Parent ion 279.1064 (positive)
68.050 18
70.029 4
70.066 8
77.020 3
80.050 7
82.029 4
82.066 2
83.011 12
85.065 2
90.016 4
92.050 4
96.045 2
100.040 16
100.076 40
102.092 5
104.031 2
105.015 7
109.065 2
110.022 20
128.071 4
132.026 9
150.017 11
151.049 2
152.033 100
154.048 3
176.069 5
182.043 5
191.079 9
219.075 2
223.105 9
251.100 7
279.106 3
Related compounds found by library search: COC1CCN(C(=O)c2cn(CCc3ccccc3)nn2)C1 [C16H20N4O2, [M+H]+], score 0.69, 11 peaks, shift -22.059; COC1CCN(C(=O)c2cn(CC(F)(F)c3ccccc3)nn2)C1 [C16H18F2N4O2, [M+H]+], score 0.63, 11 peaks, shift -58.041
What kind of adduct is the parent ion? [M+H]+
Which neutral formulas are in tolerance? C10H13F3N4O2 (+0.2 ppm), C12H17ClF2N2O (-2.2 ppm), C8H18N6OS2 (+2.8 ppm), C9H19N4O2PS (+9.0 ppm); 26 CHNOPSFCl formulas within 10 ppm
Composition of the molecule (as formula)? C10H13F3N4O2
What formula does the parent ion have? C10H14F3N4O2+
Which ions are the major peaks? 100.076 C5H10NO+; 100.040 C4H6NO2+; 68.050 C4H6N+
Contained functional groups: amide; methoxy; pyrrolidine; trifluoromethyl
Which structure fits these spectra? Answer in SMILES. COC1CCN(C(=O)c2cn(CC(F)(F)F)nn2)C1
Instrument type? Bruker timsTOF Pro 2
CE: stepped 20/40/60 eV
Collision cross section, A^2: 155.3
